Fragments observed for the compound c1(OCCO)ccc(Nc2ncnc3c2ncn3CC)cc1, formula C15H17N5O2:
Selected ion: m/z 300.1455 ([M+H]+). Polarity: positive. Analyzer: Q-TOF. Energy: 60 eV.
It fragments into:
big peaks, > 30 %: m/z 93.0338 [C6H5O+] / 109.0527 / 120.0453 [C7H6NO+] / 148.0739 / 198.0781 [C10H8N5+] / 201.0806 / 210.0788 [C11H8N5+] / 226.0731 [C11H8N5O+] / 226.1093 [C12H12N5+] / 228.0887 [C11H10N5O+]
mid-size peaks, 5–30 %: m/z 80.0502 [C5H6N+] / 94.0406 / 108.0446 [C6H6NO+] / 119.0358 [C5H3N4+] / 135.0560 / 172.0665 / 212.0850 / 254.1044 [C13H12N5O+]
